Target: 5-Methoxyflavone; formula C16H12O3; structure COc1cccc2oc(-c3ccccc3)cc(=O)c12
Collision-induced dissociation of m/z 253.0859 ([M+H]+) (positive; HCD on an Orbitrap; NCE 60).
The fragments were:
Peak: 105.034 / 5, Peak: 108.021 / 36, Peak: 136.016 / 39, Peak: 153.070 / 3, Peak: 154.078 / 2, Peak: 181.065 / 3, Peak: 210.068 / 51 C14H10O2+, Peak: 237.055 / 33 C15H9O3+, Peak: 238.063 / 100 C15H10O3+, Peak: 253.086 / 3 C16H13O3+
